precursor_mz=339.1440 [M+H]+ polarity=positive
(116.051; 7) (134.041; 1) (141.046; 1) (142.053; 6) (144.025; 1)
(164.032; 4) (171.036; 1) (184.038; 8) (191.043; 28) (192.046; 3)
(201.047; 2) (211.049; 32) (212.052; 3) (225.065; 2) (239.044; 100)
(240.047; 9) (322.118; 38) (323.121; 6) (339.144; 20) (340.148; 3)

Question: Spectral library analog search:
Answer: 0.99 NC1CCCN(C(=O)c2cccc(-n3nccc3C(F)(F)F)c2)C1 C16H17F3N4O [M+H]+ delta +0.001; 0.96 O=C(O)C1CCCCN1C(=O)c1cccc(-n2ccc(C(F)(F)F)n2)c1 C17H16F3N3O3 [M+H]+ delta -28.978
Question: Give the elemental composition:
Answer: C16H17F3N4O
Question: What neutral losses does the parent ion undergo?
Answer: H3N (ammonia) to 322.118
Question: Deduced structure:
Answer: NC1CCN(C(=O)c2cccc(-n3nccc3C(F)(F)F)c2)CC1
Question: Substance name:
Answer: 1-{3-[5-(trifluoromethyl)-1H-pyrazol-1-yl]benzoyl}piperidin-4-amine
Question: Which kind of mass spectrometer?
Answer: Bruker timsTOF Pro 2
Question: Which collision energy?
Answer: stepped 20/40/60 eV
Question: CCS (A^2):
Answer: 176.1
